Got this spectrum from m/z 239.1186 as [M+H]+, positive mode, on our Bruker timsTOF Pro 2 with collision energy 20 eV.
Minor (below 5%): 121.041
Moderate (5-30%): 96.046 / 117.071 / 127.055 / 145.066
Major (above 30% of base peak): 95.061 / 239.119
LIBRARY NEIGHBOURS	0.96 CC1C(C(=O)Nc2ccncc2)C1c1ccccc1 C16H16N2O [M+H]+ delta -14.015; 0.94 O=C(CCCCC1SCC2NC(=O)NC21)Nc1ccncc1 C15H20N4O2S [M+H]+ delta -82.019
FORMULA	C15H14N2O
FRAGMENTS	145.066 C10H9O+; 127.055 C10H7+; 117.071 C9H9+; 95.061 C5H7N2+
SMILES	O=C(Nc1ccncc1)C1CC1c1ccccc1
